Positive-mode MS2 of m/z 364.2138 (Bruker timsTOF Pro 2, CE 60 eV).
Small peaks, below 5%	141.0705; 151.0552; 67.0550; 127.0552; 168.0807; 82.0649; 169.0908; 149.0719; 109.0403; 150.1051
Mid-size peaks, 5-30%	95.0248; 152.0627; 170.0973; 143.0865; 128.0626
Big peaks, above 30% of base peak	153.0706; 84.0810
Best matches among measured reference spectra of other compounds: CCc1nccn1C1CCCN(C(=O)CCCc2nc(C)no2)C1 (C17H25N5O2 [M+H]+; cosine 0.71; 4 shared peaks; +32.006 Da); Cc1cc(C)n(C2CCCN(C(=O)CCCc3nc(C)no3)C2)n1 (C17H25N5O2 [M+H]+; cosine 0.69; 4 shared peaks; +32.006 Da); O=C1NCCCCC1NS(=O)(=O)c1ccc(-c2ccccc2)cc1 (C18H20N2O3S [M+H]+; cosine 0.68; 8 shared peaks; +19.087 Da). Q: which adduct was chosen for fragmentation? [M+H]+. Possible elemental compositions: C21H25N5O (+1.7 ppm), C16H25F4N5 (+5.3 ppm), C16H31FN3O3P (-6.0 ppm), C17H31ClFN3O2 (-6.5 ppm), C18H35ClNO2P (-7.9 ppm); 31 CHNOPSFCl formulas within 10 ppm. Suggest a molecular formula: C21H25N5O. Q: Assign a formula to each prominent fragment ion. 170.0973 C12H12N+; 153.0706 C12H9+; 152.0627 C12H8+; 143.0865 C11H11+; 141.0705 C11H9+; 128.0626 C10H8+; 95.0248 C4H3N2O+; 84.0810 C5H10N+. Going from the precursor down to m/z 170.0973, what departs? C9H14N4O. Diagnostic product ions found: 84.0810 = tetrahydropyridinium (piperidine type). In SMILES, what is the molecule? NCC(NC(=O)c1ccn(C2CCCNC2)n1)c1ccc2ccccc2c1.
